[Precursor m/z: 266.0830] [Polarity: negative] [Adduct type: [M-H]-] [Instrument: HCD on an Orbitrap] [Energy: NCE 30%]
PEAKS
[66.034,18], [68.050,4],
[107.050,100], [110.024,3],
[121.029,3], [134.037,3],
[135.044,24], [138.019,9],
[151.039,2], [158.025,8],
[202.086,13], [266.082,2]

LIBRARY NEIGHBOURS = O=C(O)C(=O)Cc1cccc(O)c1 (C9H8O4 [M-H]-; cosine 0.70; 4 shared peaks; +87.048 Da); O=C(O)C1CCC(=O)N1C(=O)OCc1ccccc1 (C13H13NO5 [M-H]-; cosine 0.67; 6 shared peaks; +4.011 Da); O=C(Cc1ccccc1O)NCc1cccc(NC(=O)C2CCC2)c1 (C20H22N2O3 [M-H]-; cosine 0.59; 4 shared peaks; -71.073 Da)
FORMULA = C13H14FNO4
SMILES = O=C(O)C1CC(F)CN1C(=O)OCc1ccccc1
